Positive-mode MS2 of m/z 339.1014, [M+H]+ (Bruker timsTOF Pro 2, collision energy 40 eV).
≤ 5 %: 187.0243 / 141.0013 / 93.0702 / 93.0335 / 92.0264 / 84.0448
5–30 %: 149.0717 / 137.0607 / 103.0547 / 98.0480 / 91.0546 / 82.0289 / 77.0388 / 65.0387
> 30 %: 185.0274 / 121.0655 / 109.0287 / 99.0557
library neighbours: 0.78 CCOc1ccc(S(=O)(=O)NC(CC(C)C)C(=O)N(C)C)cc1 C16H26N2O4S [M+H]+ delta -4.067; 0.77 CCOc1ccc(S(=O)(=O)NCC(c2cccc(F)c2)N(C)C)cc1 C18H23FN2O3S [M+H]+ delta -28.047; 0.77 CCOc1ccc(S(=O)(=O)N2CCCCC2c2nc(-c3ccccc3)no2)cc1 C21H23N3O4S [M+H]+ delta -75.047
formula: C15H18N2O5S
fragments: 185.0274 C8H9O3S+; 121.0655 C8H9O+; 99.0557 C4H7N2O+
name: 2-(4-ethoxybenzenesulfonyl)-N-(3-methyl-1,2-oxazol-5-yl)propanamide
smiles: CCOc1ccc(S(=O)(=O)C(C)C(=O)Nc2cc(C)no2)cc1
